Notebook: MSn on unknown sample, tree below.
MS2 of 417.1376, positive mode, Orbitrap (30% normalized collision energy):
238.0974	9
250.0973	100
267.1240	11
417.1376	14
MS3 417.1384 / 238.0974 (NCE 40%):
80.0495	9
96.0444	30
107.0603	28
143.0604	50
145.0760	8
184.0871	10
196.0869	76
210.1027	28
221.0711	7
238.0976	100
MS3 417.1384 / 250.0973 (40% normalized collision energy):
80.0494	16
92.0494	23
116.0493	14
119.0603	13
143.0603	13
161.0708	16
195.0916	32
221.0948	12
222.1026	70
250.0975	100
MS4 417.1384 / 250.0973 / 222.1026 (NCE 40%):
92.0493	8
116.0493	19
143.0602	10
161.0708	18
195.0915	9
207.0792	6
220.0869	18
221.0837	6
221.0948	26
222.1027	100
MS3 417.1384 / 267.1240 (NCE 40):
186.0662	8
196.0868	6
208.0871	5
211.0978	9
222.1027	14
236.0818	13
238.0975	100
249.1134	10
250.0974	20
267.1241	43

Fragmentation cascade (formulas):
C23H21N4O2S+, minus C9H9NOS gives C14H12N3O+
C23H21N4O2S+, minus C8H9NOS gives C15H12N3O+, minus CO gives C14H12N3+
C23H21N4O2S+, minus C8H6OS gives C15H15N4O+
Question: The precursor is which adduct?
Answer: [M+H]+
Question: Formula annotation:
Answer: C23H20N4O2S
Question: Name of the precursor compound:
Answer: 2-phenyl-7-[2-(phenylsulfanyl)acetyl]-5,6,7,8-tetrahydropyrazolo[1,5-a]pyrido[4,3-d]pyrimidin-9(1H)-one
Question: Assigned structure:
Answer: O=C(CSc1ccccc1)N1CCc2nc3cc(-c4ccccc4)[nH]n3c(=O)c2C1
